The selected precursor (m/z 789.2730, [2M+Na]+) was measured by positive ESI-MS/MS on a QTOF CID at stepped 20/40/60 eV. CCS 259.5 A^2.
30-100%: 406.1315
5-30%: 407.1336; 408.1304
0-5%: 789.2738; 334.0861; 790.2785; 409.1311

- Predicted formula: C19H21N5O2S
- Annotated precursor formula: C38H42N10NaO4S2+
